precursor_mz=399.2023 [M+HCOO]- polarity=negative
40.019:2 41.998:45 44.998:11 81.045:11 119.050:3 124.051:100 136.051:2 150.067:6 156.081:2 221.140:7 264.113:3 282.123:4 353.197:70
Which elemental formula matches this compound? C20H26N4O2
What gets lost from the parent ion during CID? CH2O2 (formic acid from the adduct) to 353.197
Please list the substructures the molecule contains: amide, alcohol, tertiary amine, benzene ring, piperidine, pyrrolidine, pyrazole
Compound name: 1-(3-METHYL-1H-PYRAZOLE-5-CARBONYL)-4-PHENYL-3-(PYRROLIDIN-1-YL)PIPERIDIN-4-OL
Give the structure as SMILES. Cc1cc(C(=O)N2CCC(O)(c3ccccc3)C(N3CCCC3)C2)n[nH]1
Instrument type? Orbitrap ID-X, MSn scans merged into one pseudo-MS2
CE: stepped or merged NCE 15/20/40/60
